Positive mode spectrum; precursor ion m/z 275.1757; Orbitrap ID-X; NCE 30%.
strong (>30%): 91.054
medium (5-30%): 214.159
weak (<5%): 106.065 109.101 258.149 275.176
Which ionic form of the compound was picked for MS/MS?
[M+H]+
Candidate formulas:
C16H22N2O2 (+1.1 ppm), C9H22N8S (-1.4 ppm), C13H23FN2O3 (-3.1 ppm), C11H23ClN6 (+4.2 ppm), C14H27O3P (-5.0 ppm)
Formula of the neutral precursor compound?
C16H22N2O2
Key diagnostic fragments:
91.054 = benzyl/tropylium
Which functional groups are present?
primary amine, carbamate, benzene ring
SMILES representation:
NC12CCCC(NC(=O)OCc3ccccc3)(CC1)C2
